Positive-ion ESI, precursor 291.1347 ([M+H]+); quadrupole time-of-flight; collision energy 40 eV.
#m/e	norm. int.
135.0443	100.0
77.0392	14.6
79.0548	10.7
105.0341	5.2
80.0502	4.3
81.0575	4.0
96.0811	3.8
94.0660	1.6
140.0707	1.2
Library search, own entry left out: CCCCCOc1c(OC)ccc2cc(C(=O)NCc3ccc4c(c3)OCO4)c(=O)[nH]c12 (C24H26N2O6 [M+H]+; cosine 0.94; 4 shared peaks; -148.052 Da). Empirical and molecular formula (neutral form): C15H18N2O4. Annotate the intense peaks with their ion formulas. 135.0443 C8H7O2+; 79.0548 C6H7+; 77.0392 C6H5+. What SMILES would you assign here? O=C(NCc1cccc2c1OCO2)N1CC(O)(C2CC2)C1.
